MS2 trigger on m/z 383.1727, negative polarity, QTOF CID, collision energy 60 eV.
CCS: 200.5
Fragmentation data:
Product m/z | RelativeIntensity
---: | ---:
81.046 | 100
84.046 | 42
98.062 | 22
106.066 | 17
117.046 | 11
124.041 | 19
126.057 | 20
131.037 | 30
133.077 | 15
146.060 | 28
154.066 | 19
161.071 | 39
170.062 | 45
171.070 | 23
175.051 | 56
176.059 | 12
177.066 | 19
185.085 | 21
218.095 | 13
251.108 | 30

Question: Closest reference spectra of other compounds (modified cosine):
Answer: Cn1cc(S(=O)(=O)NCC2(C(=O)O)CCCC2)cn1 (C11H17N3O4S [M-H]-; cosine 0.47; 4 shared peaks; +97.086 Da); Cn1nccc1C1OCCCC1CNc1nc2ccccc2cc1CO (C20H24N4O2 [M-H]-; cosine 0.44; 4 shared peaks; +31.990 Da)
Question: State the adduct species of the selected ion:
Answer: [M-H]-
Question: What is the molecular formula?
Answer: C20H24N4O4
Question: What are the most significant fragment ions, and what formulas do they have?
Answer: 175.051 C9H7N2O2-, 170.062 C11H8NO-, 161.071 C9H9N2O-, 84.046 C4H6NO-, 81.046 C4H5N2-
Question: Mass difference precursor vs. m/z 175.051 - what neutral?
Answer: C11H16N2O2
Question: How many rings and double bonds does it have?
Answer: 11
Question: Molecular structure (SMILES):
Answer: CN(Cc1ccc(C(=O)O)cc1)C(=O)C1CCC(=O)N(C)C1c1cnn(C)c1
Question: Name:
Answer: 4-({N-methyl-1-[1-methyl-2-(1-methyl-1H-pyrazol-4-yl)-6-oxopiperidin-3-yl]formamido}methyl)benzoic acid
